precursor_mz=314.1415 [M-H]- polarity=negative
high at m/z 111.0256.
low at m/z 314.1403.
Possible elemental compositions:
C11H18F5N5 (+1.7 ppm), C9H26N5O3PS (-2.0 ppm), C16H18FN5O (-2.4 ppm), C16H21N5S (-9.5 ppm); 34 CHNOPSFCl formulas within 10 ppm
Provide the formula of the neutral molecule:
C16H18FN5O
Groups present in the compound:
benzene ring; pyrimidine; aryl fluoride
What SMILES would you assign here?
CCc1cc(NC(C)COc2cccc(F)c2)n2ncnc2n1
Instrument:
Bruker timsTOF Pro 2
CE:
20 eV
CCS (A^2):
180.7
